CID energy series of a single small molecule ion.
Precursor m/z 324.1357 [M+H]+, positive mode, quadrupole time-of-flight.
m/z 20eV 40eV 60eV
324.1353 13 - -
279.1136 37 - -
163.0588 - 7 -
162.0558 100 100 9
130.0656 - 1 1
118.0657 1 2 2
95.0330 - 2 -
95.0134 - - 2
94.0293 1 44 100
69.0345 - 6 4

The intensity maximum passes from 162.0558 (C9H8NO2+) at low energy to 94.0293 (C5H4NO+) at high energy.
Q: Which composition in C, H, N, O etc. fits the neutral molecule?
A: C18H17N3O3
Q: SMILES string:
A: c1cccc2c1CC(C(N)=O)N2Cc1nc(-c2ccco2)oc1C
